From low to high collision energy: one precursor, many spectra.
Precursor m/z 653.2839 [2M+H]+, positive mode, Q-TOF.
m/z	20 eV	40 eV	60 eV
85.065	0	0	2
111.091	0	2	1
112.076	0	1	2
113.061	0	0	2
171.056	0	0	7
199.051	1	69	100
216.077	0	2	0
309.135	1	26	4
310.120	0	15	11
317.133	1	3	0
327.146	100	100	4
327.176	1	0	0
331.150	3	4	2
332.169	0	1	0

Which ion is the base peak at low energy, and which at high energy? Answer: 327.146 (C17H19N4O3+) and 199.051 (C11H7N2O2+), respectively.
FORMULA	C17H18N4O3
NAME	N-(2-methyl-6-oxopiperidin-3-yl)-3-(pyrazin-2-yloxy)benzamide
SMILES	CC1NC(=O)CCC1NC(=O)c1cccc(Oc2cnccn2)c1
